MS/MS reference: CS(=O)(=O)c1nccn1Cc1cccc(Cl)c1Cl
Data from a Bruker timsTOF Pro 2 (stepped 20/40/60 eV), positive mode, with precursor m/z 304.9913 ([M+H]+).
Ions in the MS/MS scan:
89.039[49]
99.000[30]
123.000[143]
124.007[60]
132.961[25]
158.977[1000]
304.992[54]
Ion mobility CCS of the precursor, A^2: 159.8
